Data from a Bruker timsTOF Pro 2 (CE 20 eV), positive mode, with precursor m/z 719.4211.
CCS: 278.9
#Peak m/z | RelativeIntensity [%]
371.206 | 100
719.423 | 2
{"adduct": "[2M+Na]+", "formula": "C18H28N4O3"}
